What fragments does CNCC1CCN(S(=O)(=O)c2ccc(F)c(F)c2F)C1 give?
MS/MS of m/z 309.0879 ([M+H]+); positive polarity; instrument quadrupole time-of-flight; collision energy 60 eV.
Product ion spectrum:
+++ >30%:
81.014,119.011,131.011 [C6H2F3+],147.006,159.017
++ 5-30%:
82.065 [C5H8N+]
+ <5%:
68.050 [C4H6N+],96.081 [C6H10N+],129.015,194.973 [C6H2F3O2S+]
Collision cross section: 162.6
